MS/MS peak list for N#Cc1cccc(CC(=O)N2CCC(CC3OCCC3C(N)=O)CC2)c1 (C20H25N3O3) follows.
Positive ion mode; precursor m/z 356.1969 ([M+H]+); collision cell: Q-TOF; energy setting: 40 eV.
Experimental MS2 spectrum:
strong	196.1339
medium	116.0502 110.0971 213.1601 82.0653 178.1233 69.0338
